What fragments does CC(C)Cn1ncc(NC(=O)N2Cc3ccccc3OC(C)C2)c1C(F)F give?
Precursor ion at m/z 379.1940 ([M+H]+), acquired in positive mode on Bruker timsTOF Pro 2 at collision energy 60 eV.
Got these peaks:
abundant: 107.0496 [C7H7O+], 140.0262
less abundant: 122.0357, 77.0389 [C6H5+], 79.0547 [C6H7+], 119.0861 [C9H11+], 150.0667, 91.0547 [C7H7+], 137.0464, 177.0783, 160.0324 [C5H4F2N3O+], 147.0805 [C10H11O+], 114.0474, 160.0515
low abundance: 117.0702 [C9H9+], 176.0827, 132.0574, 134.0721, 196.0882 [C9H11FN3O+], 131.0728
Collision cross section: 188.0
